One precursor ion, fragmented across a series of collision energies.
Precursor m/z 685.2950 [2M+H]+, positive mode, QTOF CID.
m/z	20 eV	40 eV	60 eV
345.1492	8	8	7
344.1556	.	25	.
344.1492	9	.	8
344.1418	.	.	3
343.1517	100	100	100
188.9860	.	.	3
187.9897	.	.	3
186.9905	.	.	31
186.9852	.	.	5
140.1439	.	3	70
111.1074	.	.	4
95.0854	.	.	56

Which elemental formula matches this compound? C16H26N2O2S2. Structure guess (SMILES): CSc1ccccc1S(=O)(=O)NC1CCC(CN(C)C)CC1.
